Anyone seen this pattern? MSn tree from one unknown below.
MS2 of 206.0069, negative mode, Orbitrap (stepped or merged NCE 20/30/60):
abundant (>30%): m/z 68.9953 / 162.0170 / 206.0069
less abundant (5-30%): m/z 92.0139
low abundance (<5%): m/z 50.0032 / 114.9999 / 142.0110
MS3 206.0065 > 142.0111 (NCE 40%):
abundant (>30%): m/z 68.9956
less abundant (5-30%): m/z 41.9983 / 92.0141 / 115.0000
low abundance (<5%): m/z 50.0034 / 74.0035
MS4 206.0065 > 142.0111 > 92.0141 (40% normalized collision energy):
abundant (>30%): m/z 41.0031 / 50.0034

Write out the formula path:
C7H3F3NO3- -(CHFO2)-> C6H2F2NO- -(CF2)-> C5H2NO-
adduct: [M-H]-
formula: C7H4F3NO3
smiles: O=C(O)c1ccc(C(F)(F)F)[nH]c1=O
